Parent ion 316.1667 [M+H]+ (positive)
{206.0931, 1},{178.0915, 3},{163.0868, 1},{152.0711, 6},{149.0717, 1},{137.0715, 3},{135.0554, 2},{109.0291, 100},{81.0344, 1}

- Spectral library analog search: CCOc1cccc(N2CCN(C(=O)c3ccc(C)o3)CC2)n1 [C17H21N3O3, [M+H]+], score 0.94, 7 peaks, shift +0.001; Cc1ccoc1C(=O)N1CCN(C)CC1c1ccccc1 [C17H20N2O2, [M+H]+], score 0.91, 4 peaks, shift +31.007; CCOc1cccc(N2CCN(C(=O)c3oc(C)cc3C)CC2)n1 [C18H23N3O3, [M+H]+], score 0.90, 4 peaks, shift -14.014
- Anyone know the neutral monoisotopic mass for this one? 315.1583
- Which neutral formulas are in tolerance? C10H27ClN5O2P (+1.1 ppm), C16H26ClNO3 (-2.2 ppm), C9H23ClFN7O2 (+2.7 ppm), C17H21N3O3 (+3.6 ppm), C12H27F2N3S2 (-6.4 ppm); 33 CHNOPSFCl formulas within 10 ppm
- Candidate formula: C17H21N3O3
- For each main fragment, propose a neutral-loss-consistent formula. 152.0711 C8H10NO2+; 137.0715 C7H9N2O+; 109.0291 C6H5O2+
- In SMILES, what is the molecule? n1c(OCC)cccc1N1CCN(C(=O)c2occc2C)CC1
- Instrument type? Bruker timsTOF Pro 2
- Which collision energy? 40 eV
- CCS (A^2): 175.4
